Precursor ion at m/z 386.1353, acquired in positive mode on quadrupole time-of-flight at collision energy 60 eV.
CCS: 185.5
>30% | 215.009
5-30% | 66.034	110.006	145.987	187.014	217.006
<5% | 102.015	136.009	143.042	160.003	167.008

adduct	[M+H]+
formula	C17H21F2N3O3S
groups	amide; thiophene; pyrazole
smiles	C(F)(F)c1nn(C)c2sc(C(=O)N3CCOCC4(CCOCC4)C3)cc12
